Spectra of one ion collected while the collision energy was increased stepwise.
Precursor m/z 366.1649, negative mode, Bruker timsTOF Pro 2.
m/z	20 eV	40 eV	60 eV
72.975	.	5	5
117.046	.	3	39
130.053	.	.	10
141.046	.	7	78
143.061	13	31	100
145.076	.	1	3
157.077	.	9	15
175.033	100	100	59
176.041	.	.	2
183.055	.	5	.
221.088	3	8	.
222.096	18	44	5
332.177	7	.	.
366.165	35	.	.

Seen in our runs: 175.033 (C9H7N2S-) tops the low-energy scan, 143.061 (C9H7N2-) tops the high-energy scan.
1. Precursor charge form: [M-H]-
2. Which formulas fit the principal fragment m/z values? 222.096 C12H16NOS-, 175.033 C9H7N2S-, 143.061 C9H7N2-, 130.053 C8H6N2-, 117.046 C7H5N2-
3. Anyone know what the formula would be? C21H25N3OS
4. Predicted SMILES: CC(CCc1ccccc1)NC(=O)CSC(C)c1nc2ccccc2[nH]1
